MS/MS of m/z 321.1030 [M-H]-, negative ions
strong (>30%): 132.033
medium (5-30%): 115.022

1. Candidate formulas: C14H18N4O3S (+1.0 ppm), C7H21ClFN6O3P (+5.4 ppm), C8H18ClF3N6O2 (-9.0 ppm), C14H23FO3S2 (+9.3 ppm); 60 CHNOPSFCl formulas within 10 ppm
2. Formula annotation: C14H18N4O3S
3. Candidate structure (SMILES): c1(-n2nnnc2SC(C)CCC(=O)OCC)ccc(O)cc1
4. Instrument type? Bruker timsTOF Pro 2
5. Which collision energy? stepped 20/40/60 eV
6. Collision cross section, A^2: 170.1
